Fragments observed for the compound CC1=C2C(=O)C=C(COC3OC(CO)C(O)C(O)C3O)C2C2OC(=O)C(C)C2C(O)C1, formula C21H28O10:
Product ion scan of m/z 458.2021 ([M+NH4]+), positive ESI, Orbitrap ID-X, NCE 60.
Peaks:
159.081 (1.00) 85.028 (0.76) 131.086 (0.63) 169.102 (0.62) 187.076 (0.52) 187.112 (0.45) 215.107 (0.43) 159.117 (0.35) 197.096 (0.33) 69.033 (0.31) 185.097 (0.23) 145.065 (0.21) 145.101 (0.20) 158.072 (0.17) 97.028 (0.17) 141.070 (0.17) 143.086 (0.16) 105.070 (0.15) 119.085 (0.15) 121.065 (0.15)
